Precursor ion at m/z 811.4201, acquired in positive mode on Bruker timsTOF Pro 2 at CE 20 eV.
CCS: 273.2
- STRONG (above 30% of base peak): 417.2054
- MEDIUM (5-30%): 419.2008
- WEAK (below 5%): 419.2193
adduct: [2M+Na]+
neutral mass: 394.2151
formula: C18H30N6O2S
